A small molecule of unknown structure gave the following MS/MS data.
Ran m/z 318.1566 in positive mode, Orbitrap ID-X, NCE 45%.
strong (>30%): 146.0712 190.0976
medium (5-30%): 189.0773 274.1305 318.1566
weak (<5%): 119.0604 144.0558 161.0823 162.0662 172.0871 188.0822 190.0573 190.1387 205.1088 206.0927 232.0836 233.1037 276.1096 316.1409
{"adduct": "[M+H]+", "neutral_mass": "317.1488", "precursor_ion": "C15H20N5O3+", "fragments": "274.1305 C13H16N5O2+; 233.1037 C11H13N4O2+; 189.0773 C9H9N4O+", "formula": "C15H19N5O3", "rdbe": "9", "groups": "amide; aniline nitrogen; pyridine; morpholine", "smiles": "CC(C)NC(=O)c1nc(-c2ccnc(N3CCOCC3)c2)no1", "name": "3-[2-(MORPHOLIN-4-YL)PYRIDIN-4-YL]-N-(PROPAN-2-YL)-1,2,4-OXADIAZOLE-5-CARBOXAMIDE"}
